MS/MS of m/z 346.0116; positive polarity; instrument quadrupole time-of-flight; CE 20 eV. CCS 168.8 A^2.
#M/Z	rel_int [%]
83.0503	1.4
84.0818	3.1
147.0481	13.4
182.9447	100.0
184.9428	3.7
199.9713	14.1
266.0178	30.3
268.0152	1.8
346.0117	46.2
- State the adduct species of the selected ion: [M+H]+
- What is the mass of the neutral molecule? 345.0034
- Assign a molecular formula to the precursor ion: C13H17BrNO3S+
- Annotated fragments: 266.0178 C12H13BrNO+, 199.9713 C7H7BrNO+, 182.9447 C7H4BrO+
- What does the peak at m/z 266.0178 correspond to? C12H13BrNO+
- From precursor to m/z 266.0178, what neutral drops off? CH4O2S
- From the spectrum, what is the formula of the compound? C13H16BrNO3S
- Unsaturation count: 6
- Identify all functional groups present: amide; benzene ring; aryl bromide
- Structure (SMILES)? CS(=O)(=O)CC1(CNC(=O)c2ccc(Br)cc2)CC1
